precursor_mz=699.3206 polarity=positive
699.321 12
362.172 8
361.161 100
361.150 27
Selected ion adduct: [2M+Na]+. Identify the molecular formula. C17H26N2O3S. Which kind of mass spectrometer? Bruker timsTOF Pro 2. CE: stepped 20/40/60 eV. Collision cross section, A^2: 254.3.
